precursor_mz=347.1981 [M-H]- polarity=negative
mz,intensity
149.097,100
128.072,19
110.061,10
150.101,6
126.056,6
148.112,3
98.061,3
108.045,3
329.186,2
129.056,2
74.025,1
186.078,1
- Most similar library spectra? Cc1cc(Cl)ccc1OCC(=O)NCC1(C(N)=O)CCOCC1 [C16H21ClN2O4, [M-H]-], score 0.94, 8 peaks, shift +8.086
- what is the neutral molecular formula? C19H28N2O4
- Please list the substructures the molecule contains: amide; benzene ring
- SMILES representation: CCC(C)c1ccccc1OCC(=O)NCC1(C(N)=O)CCOCC1
- Instrument: Bruker timsTOF Pro 2
- Energy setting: 40 eV
- CCS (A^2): 187.0
